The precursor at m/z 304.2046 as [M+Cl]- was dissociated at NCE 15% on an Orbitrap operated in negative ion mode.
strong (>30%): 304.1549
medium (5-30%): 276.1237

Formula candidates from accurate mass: C16H31NO2 (-1.0 ppm). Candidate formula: C16H31NO2.
